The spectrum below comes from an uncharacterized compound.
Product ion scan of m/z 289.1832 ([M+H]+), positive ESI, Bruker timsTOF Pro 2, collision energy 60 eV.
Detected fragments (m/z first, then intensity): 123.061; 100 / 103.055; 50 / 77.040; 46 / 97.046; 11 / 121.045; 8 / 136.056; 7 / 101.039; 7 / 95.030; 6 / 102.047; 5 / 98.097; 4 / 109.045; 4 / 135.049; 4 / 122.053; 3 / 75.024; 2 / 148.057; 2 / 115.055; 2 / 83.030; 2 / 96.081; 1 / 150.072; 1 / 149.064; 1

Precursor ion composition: C16H22FN4+. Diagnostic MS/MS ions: 109.045 = fluorobenzyl, 77.040 = phenyl. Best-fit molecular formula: C16H21FN4. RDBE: 8. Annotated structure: Cc1ccc(F)cc1CN1CCCC(Cn2ccnn2)C1.
